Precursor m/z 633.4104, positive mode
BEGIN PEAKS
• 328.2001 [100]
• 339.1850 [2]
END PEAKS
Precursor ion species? [2M+Na]+. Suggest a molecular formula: C17H27N3O2. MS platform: Bruker timsTOF Pro 2. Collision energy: 20 eV. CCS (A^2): 236.7.
